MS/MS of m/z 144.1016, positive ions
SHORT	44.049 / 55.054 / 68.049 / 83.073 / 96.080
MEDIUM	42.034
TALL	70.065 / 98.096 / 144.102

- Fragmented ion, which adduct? [M+H]+
- Neutral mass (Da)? 143.0946
- From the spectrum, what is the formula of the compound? C7H13NO2
- Fragment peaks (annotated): 98.096 C6H12N+; 70.065 C4H8N+; 42.034 C2H4N+
- What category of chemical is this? Organic acids and derivatives > Carboxylic acids and derivatives
- Biosynthetic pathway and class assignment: Alkaloids / Ornithine alkaloids / Pyrrolidine alkaloids
- Propose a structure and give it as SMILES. CN1CCCCC1C(=O)O
- Name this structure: 1-Methylpiperidine-2-carboxylic acid
- Where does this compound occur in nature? Erythrochiton brasiliensis
- Which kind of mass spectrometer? Orbitrap ID-X
- Collision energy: merged NCE 20/30/60
